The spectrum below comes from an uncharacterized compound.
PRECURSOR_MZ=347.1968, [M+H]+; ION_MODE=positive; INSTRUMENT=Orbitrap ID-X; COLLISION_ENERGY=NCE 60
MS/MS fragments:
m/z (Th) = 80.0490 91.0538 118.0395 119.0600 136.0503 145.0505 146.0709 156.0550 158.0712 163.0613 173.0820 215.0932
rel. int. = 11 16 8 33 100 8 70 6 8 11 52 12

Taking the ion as [M+H]+, the neutral mass is 347.1968 - 1.0073 = 346.1895 Da.
Accurate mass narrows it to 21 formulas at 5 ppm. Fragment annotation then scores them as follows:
C19H26N2O4 +0.8 ppm, 22%
C12H26N8O2S -1.2 ppm, 48%
C20H22N6 -3.1 ppm, 63%
C13H27N6O3P +3.7 ppm, 48%
Top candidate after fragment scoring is C20H22N6 at -3.1 ppm with RDBE 13.
Diagnostic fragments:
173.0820 C9H9N4+, loss of C11H14N2
158.0712 C9H8N3+, loss of C11H15N3
146.0709 C8H8N3+, loss of C12H15N3
119.0600 C7H7N2+, loss of C13H16N4
118.0395 C6H4N3+, loss of C14H19N3
Which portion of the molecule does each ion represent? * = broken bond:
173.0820 *C1CN(c2nccn3nccc23)C1
119.0600 *c1nc2ccccc2n1*
118.0395 *c1nccn2nccc12
In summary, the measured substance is c1cn2nccc2c(N2CC(n3c(C(C)(C)C)nc4ccccc43)C2)n1, of composition C20H22N6.
